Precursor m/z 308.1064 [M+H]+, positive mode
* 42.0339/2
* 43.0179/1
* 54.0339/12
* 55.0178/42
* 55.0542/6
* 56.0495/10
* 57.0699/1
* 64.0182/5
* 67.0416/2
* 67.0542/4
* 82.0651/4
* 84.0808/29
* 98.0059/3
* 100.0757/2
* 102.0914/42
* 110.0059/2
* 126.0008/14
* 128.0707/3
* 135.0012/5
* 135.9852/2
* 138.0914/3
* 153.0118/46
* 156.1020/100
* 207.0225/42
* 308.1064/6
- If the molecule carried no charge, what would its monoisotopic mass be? 307.0991
- Possible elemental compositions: C14H17N3O3S (+0.2 ppm), C12H19FNO5P (+2.1 ppm), C9H20F3N3OS2 (-2.8 ppm), C9H18ClN7OS (+3.0 ppm), C11H18FN3O4S (-3.5 ppm); 24 CHNOPSFCl formulas within 5 ppm
- Formula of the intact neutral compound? C14H17N3O3S
- Interpreted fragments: 207.0225 C9H7N2O2S+, 156.1020 C8H14NO2+, 153.0118 C6H5N2OS+, 102.0914 C5H12NO+, 55.0178 C3H3O+
- Give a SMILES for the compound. O=C(CCn1cnc2sccc2c1=O)N1CCC(CO)C1
- Which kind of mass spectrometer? Orbitrap ID-X, MSn scans merged into one pseudo-MS2
- Which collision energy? stepped or merged NCE 20/30/40/60
